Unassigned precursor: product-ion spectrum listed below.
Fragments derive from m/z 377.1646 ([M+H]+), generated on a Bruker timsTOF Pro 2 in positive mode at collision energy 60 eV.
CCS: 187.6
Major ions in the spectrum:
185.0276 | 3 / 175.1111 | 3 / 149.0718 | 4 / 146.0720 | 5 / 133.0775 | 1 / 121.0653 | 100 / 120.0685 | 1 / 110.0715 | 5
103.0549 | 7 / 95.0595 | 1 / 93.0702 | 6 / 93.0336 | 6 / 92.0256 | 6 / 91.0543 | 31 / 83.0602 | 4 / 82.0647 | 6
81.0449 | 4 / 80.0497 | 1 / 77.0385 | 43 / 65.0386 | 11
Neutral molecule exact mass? 376.1569
What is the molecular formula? C18H24N4O3S
What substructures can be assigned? secondary amine; sulfonamide; benzene ring; piperidine; pyrazole
Propose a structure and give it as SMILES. c12c(cnn1C1CCN(S(=O)(=O)c3cccc(OCC)c3)CC1)CNC2
